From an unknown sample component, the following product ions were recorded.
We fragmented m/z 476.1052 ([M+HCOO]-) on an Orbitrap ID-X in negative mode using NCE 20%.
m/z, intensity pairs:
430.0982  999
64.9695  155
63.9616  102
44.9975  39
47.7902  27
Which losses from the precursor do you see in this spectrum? CH2O2 (formic acid from the adduct) to 430.0982. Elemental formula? C21H22ClN3O3S. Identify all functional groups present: amide, aniline nitrogen, sulfonamide, benzene ring, indole, aryl chloride. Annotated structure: O=C(NCCc1c[nH]c2ccccc12)c1ccc(Cl)c(N2CCCCS2(=O)=O)c1.
